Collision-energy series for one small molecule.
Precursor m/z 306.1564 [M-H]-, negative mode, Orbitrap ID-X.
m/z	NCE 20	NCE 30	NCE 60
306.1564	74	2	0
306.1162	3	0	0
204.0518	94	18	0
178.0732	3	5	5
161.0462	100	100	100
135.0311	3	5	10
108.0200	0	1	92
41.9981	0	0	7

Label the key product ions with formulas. 204.0518 C8H6N5O2-, 161.0462 C7H5N4O-. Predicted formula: C14H21N5O3. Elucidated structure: CC(C)CC(C)OC(=O)NC(C)c1nnc2c(=O)[nH]ccn12.
